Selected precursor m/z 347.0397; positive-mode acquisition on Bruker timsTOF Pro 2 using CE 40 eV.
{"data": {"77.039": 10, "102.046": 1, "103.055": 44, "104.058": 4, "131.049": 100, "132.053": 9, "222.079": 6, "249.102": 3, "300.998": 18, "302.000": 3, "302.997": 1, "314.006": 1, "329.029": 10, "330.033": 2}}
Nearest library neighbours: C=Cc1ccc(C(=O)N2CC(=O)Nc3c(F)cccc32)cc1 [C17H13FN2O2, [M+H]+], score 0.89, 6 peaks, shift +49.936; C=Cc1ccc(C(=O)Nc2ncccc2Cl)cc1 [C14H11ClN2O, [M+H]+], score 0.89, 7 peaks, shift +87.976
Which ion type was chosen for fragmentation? [M+H]+
Q: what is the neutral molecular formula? C16H15BrN2O2
Assign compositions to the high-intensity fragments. 329.029 C16H14BrN2O+, 300.998 C14H10BrN2O+, 131.049 C9H7O+, 103.055 C8H7+, 77.039 C6H5+
Annotated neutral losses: H2O (water) to 329.029
Structure, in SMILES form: C=Cc1ccc(C(=O)Nc2cn(CC)cc(Br)c2=O)cc1
Compound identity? N-(5-bromo-1-ethyl-4-oxo-1,4-dihydropyridin-3-yl)-4-ethenylbenzamide
